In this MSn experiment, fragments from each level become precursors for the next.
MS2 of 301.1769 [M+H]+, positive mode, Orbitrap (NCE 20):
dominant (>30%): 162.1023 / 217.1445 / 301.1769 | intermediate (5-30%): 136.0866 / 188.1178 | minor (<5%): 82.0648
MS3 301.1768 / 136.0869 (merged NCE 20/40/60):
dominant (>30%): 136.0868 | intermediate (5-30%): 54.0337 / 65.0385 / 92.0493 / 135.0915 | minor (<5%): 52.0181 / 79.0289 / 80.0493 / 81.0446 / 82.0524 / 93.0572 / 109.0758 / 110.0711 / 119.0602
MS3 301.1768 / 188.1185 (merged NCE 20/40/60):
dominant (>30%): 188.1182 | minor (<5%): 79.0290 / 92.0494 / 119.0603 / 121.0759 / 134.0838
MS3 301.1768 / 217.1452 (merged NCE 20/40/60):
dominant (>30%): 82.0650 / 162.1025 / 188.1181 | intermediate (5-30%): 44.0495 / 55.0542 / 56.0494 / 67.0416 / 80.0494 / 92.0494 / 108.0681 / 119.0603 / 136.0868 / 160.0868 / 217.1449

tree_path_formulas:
C15H21N6O+, minus C8H11N3O gives C7H10N3+
C15H21N6O+, minus C4H7N3O gives C11H14N3+
C15H21N6O+, minus C3H4N2O gives C12H17N4+
{"formula": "C15H20N6O", "smiles": "Cc1nc(CN2CCN(c3ccc(C4CC4)nn3)CC2)no1"}
